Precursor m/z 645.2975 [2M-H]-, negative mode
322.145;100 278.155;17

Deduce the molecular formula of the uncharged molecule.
C20H21NO3
Structure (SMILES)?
O=C(O)C1CCCN(C(=O)C2CC2c2ccc3ccccc3c2)C1
MS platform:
Bruker timsTOF Pro 2
Energy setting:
40 eV
Collision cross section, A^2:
246.0
